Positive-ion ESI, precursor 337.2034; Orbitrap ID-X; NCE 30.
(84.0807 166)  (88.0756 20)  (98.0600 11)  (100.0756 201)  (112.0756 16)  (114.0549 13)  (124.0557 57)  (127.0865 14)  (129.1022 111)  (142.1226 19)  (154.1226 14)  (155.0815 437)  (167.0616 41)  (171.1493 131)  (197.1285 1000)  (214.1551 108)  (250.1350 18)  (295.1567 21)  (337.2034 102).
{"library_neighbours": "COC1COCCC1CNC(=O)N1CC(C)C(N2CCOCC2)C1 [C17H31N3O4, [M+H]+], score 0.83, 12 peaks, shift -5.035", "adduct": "[M+H]+", "formula": "C17H25FN4O2", "fragments": "197.1285 C10H17N2O2+; 155.0815 C7H11N2O2+; 100.0756 C5H10NO+", "groups": "tertiary amine, urea, pyridine, morpholine, pyrrolidine, aryl fluoride", "smiles": "C1COCCN1C1CN(C(=O)NC(C)c2cncc(F)c2)CC1C"}
